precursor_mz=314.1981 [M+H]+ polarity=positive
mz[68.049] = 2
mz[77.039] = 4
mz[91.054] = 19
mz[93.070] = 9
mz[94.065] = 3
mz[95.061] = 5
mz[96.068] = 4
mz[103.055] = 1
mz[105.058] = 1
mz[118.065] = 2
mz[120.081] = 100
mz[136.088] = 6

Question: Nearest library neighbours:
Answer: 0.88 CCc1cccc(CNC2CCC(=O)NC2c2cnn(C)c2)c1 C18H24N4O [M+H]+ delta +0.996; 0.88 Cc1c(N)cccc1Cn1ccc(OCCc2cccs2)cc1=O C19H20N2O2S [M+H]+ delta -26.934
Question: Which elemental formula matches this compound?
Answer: C17H23N5O
Question: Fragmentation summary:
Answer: 136.088 C7H10N3+; 120.081 C8H10N+; 94.065 C6H8N+; 93.070 C7H9+; 91.054 C7H7+; 77.039 C6H5+
Question: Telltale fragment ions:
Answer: 77.039 = phenyl
Question: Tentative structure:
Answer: Cc1ccc(NC(=O)CN(C)Cc2nc(C3CC3)nn2C)cc1
Question: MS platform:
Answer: Bruker timsTOF Pro 2
Question: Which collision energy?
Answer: 60 eV
Question: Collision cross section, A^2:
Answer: 180.4
